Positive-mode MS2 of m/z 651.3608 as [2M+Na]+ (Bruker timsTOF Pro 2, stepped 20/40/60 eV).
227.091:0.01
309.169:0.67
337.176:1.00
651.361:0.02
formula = C16H22N6O
fragments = 337.176 C16H22N6NaO+; 309.169 C16H22N4NaO+
smiles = C#CCCC1(CCC(=O)Nc2ncn(C3CCCCC3)n2)N=N1
